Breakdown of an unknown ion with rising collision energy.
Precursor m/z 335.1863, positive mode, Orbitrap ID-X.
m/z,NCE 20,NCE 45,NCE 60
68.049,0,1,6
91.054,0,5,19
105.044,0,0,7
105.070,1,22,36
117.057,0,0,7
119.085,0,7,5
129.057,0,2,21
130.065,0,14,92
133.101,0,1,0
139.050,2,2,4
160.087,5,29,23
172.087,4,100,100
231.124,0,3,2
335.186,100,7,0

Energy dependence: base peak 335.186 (C20H23N4O+) at low CE -> 172.087 (C10H10N3+) at high CE.
adduct: [M+H]+
fragments: 172.087 C10H10N3+; 160.087 C9H10N3+; 130.065 C9H8N+; 129.057 C9H7N+; 105.070 C8H9+; 91.054 C7H7+
formula: C20H22N4O
smiles: CCC(C(=O)NCc1cc(-c2ccccn2)nn1C)c1ccccc1
